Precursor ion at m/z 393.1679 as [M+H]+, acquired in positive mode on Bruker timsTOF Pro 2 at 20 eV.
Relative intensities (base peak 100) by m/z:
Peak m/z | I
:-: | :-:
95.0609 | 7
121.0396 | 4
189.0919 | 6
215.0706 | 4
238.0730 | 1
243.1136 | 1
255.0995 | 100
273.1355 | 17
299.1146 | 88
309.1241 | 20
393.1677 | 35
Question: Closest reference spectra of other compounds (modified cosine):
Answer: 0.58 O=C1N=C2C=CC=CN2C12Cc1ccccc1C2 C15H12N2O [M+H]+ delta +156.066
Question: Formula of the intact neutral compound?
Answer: C20H20N6O3
Question: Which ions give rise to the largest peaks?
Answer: 309.1241 C18H17N2O3+, 299.1146 C15H15N4O3+, 273.1355 C14H17N4O2+, 255.0995 C12H11N6O+, 95.0609 C5H7N2+
Question: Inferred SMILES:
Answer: c1cccc(NC(=O)C2=C(C)Nc3ncnn3C2c2ccc(OC)c(OC)c2)n1
